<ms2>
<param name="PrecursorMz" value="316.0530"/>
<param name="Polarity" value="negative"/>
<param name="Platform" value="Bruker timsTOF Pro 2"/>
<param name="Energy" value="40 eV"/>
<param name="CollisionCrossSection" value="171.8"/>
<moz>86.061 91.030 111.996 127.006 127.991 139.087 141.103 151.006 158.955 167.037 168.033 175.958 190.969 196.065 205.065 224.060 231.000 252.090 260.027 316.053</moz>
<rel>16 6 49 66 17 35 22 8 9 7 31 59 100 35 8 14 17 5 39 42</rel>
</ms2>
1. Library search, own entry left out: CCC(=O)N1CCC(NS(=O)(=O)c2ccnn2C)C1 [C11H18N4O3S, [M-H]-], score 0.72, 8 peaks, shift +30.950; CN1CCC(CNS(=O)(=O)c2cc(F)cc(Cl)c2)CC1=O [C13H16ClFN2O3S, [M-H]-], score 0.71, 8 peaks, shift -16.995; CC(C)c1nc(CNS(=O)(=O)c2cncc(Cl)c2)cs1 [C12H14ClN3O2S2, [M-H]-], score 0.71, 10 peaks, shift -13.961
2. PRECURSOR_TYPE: [M-H]-
3. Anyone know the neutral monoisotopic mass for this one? 317.0601
4. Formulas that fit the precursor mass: C12H16ClN3O3S (+0.6 ppm), C12H13ClF5NO (-1.0 ppm), C7H11ClF3N7O2 (-3.8 ppm), C18H11N3OS (-6.3 ppm); 66 CHNOPSFCl formulas within 10 ppm
5. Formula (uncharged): C12H16ClN3O3S
6. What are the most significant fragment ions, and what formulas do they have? 190.969 C5H4ClN2O2S-; 175.958 C5H3ClNO2S-; 111.996 C5H3ClN-
7. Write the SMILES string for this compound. C(=O)(CC)N1CCC(NS(=O)(=O)c2cncc(Cl)c2)C1
